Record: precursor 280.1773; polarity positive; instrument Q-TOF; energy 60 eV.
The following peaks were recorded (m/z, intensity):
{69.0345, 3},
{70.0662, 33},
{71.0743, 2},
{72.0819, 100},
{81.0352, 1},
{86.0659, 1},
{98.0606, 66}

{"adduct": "[M+H]+", "formula": "C13H21N5O2", "smiles": "CN(C)CCn1ccc(NC(=O)CN2CCCC2=O)n1"}
